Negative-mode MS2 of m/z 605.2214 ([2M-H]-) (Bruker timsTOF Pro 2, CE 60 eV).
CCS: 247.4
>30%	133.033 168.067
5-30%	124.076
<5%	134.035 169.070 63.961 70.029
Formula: C13H21NO5S
Smiles: OC(=O)C1CCN(C(=O)CCS(=O)(=O)C2CCCC2)C1
